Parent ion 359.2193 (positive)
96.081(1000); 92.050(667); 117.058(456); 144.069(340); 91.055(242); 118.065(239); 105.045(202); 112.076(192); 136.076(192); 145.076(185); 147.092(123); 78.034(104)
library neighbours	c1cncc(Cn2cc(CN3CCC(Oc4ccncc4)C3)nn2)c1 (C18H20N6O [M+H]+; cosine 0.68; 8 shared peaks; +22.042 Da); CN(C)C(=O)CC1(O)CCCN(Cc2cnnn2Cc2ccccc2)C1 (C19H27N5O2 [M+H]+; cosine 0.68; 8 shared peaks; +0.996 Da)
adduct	[M+H]+
candidate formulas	C18H26N6O2 (+0.8 ppm), C13H26F4N6O (+4.5 ppm), C11H31FN8S2 (+6.4 ppm), C19H31FO5 (-9.9 ppm); 42 CHNOPSFCl formulas within 10 ppm
formula	C18H26N6O2
precursor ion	C18H27N6O2+
rdbe	9
smiles	c1ccncc1Cn1cc(CN2CCCC(O)(CC(=O)N(C)C)C2)nn1
instrument	Bruker timsTOF Pro 2
collision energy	60 eV
ccs	188.2
